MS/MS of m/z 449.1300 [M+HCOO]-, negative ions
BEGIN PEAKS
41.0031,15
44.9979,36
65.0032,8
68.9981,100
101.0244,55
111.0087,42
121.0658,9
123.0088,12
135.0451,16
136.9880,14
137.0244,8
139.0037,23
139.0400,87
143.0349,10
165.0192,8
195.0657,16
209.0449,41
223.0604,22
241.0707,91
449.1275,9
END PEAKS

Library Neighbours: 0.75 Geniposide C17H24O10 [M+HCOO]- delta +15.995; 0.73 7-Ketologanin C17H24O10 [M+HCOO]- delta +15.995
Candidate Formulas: C17H24O11 (-0.2 ppm), C17H23F2N2O5P (+1.3 ppm), C13H22FN8O2PS (+2.4 ppm), C16H19F3N4O5 (+2.6 ppm), C16H27F3O4S2 (+3.7 ppm); 80 CHNOPSFCl formulas within 5 ppm
Formula: C17H24O11
Class: Prenol lipids / Terpene glycosides
Np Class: Terpenoids / Monoterpenoids / Iridoids monoterpenoids
Name: Hastatoside
Smiles: C1(O)C(OC2OC=C(C(=O)OC)C3(O)C(=O)CC(C)C23)OC(CO)C(O)C1O
Instrument: Orbitrap ID-X, MSn scans merged into one pseudo-MS2
Collision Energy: NCE 15/20/40/60 merged
